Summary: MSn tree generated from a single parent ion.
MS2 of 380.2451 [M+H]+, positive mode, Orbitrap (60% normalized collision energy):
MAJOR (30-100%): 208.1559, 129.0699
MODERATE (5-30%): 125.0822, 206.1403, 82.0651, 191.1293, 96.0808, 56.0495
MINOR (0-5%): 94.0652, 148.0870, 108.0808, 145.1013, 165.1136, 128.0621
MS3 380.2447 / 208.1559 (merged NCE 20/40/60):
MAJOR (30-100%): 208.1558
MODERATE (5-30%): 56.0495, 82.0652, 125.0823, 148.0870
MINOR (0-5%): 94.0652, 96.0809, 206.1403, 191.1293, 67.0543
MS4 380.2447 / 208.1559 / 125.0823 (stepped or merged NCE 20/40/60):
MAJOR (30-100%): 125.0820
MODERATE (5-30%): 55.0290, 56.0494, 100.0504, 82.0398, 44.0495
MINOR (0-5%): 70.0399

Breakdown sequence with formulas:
C22H30N5O+, minus C12H12O gives C10H18N5+, minus C5H9N gives C5H9N4+
1. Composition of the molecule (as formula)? C22H29N5O
2. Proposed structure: C1(c2nnc3n2CCNC3)CCN(C(=O)CC2CCc3ccccc3C2)CC1
